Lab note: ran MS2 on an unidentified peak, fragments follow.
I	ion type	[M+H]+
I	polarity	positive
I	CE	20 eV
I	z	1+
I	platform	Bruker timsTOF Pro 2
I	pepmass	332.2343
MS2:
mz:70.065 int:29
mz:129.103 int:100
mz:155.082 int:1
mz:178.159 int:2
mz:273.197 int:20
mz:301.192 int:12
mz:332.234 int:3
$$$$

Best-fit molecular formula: C19H29N3O2
Can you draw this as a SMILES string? CNC(=O)C1CCCN1C(=O)NCC(Cc1ccccc1)C(C)C
